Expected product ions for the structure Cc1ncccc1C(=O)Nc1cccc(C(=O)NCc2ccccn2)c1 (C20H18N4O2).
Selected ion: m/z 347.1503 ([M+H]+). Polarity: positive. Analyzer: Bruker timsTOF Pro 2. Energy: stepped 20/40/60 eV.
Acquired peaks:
**5-30%** 170.0605, 211.0869 [C13H11N2O+], 329.1399 [C20H17N4O+]
**30-100%** 92.0498 [C6H6N+], 120.0447 [C7H6NO+], 239.0816 [C14H11N2O2+], 347.1507 [C20H19N4O2+]
Collision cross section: 194.7
